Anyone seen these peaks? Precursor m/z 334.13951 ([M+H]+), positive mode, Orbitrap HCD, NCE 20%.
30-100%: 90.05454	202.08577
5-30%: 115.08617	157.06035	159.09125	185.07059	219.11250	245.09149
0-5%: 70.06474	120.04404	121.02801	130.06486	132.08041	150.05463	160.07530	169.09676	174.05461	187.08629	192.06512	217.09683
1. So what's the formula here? C16H19N3O5
2. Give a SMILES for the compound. COC(=O)CNC(=O)NC(Cc1c[nH]c2ccccc12)C(=O)OC
